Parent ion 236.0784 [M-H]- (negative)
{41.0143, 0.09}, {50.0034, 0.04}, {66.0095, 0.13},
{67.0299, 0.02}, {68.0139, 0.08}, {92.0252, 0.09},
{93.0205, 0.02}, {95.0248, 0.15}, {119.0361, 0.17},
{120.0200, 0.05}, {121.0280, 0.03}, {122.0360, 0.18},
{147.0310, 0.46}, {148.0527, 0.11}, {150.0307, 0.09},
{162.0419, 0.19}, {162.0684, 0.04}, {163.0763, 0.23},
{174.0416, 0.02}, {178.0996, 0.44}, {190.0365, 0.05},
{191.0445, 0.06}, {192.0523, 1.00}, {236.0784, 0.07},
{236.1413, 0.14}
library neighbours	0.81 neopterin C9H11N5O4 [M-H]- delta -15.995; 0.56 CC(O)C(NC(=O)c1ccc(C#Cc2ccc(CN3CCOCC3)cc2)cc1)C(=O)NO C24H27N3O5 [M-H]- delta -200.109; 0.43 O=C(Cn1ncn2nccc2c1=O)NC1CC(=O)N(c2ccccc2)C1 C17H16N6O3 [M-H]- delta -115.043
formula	C9H11N5O3
precursor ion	C9H10N5O3-
groups	alcohol; pyrimidine
name	(1R,2S)-1-(4-hydroxy-2-imino-1H-pteridin-6-yl)propane-1,2-diol
smiles	CC(O)C(O)c1cnc2[nH]c(N)nc(=O)c2n1
instrument	Orbitrap ID-X, MSn scans merged into one pseudo-MS2
collision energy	merged NCE 20/30/40/60
